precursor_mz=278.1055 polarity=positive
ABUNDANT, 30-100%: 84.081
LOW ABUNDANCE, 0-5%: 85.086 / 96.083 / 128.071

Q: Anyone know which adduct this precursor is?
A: [M+H]+
Q: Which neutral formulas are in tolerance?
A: C14H16ClN3O (+0.1 ppm), C11H19NO5S (-0.6 ppm), C12H12FN5O2 (+2.6 ppm), C9H16ClF4N3 (+4.8 ppm); 25 CHNOPSFCl formulas within 10 ppm
Q: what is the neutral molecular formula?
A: C11H19NO5S
Q: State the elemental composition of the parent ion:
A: C11H20NO5S+
Q: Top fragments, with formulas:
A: 84.081 C5H10N+
Q: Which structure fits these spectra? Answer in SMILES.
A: C(=O)(O)C1(C)CCCN1C(=O)CS(=O)(=O)C(C)C
Q: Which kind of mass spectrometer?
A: Bruker timsTOF Pro 2
Q: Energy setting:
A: 60 eV
Q: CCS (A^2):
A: 158.0
